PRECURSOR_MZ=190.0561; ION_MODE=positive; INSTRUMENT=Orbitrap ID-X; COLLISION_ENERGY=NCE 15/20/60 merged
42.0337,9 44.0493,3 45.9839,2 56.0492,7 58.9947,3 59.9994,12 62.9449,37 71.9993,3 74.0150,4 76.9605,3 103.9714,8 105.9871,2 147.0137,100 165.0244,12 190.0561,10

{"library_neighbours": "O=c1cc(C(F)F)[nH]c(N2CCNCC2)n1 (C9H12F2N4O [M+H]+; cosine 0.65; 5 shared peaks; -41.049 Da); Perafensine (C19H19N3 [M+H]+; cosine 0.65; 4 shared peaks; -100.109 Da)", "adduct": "[M+H]+", "formula": "C6H12N3PS", "precursor_ion": "C6H13N3PS+", "name": "thiotepa", "smiles": "S=P(N1CC1)(N1CC1)N1CC1"}
